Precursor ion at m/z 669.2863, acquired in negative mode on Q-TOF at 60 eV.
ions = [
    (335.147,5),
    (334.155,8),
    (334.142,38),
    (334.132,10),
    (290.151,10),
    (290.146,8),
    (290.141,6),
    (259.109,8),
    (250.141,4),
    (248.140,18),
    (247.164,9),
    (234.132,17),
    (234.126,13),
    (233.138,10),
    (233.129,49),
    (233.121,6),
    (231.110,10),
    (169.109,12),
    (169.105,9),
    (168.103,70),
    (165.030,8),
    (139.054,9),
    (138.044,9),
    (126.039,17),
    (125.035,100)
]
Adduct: [2M-H]-
Predicted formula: C16H21N3O5
Peak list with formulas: 334.142 C16H20N3O5-; 290.151 C15H20N3O3-; 259.109 C14H15N2O3-; 248.140 C13H18N3O2-; 234.126 C12H16N3O2-; 168.103 C9H14NO2-; 165.030 C7H5N2O3-; 125.035 C5H5N2O2-
SMILES: Cn1c(=O)ccn(CC(=O)N2C(C(=O)O)CC3CCCCC32)c1=O
Title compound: 1-[2-(3-methyl-2,4-dioxo-1,2,3,4-tetrahydropyrimidin-1-yl)acetyl]-octahydro-1H-indole-2-carboxylic acid
